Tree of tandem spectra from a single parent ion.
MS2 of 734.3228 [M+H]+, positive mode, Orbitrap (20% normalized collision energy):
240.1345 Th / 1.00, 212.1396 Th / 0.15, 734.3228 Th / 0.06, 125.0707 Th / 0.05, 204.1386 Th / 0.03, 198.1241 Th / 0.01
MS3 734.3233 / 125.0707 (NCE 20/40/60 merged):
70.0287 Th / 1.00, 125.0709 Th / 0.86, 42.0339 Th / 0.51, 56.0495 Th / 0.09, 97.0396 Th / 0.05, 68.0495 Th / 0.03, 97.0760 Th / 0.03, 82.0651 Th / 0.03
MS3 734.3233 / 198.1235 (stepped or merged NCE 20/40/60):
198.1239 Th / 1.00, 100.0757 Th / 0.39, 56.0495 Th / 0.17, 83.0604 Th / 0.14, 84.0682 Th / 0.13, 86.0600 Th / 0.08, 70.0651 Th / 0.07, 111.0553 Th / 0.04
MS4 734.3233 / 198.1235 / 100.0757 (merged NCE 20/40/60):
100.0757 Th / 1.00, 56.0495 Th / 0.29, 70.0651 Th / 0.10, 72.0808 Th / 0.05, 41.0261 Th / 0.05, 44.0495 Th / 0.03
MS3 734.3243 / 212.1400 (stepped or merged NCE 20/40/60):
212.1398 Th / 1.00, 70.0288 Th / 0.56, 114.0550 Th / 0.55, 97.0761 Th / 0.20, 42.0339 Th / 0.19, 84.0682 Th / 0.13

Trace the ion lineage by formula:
C40H50Cl2N5O4+, minus C34H41Cl2N3O3 gives C6H9N2O+
C40H50Cl2N5O4+, minus C31H34Cl2N2O2 gives C9H16N3O2+, minus C4H6N2O gives C5H10NO+
C40H50Cl2N5O4+, minus C30H32Cl2N2O2 gives C10H18N3O2+
{"formula": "C40H49Cl2N5O4", "smiles": "CCOc1cc(C(C)(C)C)ccc1C1=NC(C)(c2ccc(Cl)cc2)C(C)(c2ccc(Cl)cc2)N1C(=O)N1CCN(CC(=O)N2CCOCC2)CC1"}
